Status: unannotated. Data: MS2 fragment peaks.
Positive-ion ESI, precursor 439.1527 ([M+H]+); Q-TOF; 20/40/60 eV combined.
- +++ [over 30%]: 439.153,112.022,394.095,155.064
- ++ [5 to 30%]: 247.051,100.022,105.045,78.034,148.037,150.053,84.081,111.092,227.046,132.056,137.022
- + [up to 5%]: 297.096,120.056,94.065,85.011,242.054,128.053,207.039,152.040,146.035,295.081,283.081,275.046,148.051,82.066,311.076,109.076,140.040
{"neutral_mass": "438.1450", "precursor_ion": "C19H22F3N6OS+", "fragments": "394.095 C17H15F3N5OS+, 155.064 C7H11N2S+, 112.022 C5H6NS+", "neutral_losses": "C2H7N (dimethylamine or ethylamine) to 394.095", "formula": "C19H21F3N6OS", "rdbe": "11", "groups": "tertiary amine; pyridine; pyrrolidine; thiazole; trifluoromethyl", "smiles": "CN(C)Cc1cnc(CN2CCC(c3nc(-c4ccccn4)no3)(C(F)(F)F)C2)s1"}
